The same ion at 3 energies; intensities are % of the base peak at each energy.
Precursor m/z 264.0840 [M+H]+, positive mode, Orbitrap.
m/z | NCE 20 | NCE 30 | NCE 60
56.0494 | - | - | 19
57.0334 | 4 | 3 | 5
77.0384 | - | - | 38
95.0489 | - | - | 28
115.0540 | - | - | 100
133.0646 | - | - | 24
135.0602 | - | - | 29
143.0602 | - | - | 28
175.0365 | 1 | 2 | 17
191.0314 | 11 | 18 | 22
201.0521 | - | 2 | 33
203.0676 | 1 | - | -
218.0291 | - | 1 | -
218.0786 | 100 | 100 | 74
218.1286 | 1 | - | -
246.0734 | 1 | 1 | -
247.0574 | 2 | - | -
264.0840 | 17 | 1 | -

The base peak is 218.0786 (C10H11F3NO+) when the collision energy is low and 115.0540 (C9H7+) when it is high.
Question: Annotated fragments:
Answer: 218.0786 C10H11F3NO+; 201.0521 C10H8F3O+; 175.0365 C8H6F3O+; 133.0646 C9H9O+; 115.0540 C9H7+; 95.0489 C6H7O+; 77.0384 C6H5+; 56.0494 C3H6N+
Question: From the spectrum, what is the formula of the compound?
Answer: C11H12F3NO3
Question: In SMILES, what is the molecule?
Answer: CC(N)(Cc1ccc(OC(F)(F)F)cc1)C(=O)O
